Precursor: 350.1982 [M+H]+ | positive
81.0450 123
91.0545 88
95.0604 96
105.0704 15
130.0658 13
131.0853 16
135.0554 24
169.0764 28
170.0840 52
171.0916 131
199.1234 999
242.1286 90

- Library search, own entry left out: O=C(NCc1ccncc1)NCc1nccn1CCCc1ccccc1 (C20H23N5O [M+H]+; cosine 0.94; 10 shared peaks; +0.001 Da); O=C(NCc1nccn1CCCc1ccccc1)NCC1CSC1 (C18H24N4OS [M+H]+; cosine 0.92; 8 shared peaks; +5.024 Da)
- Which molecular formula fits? C20H23N5O
- Diagnostic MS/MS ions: 91.0545 = benzyl/tropylium
- Connectivity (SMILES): O=C(NCc1cccnc1)NCc1nccn1CCCc1ccccc1
- MS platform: Bruker timsTOF Pro 2
- Collision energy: 40 eV
- CCS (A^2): 181.9
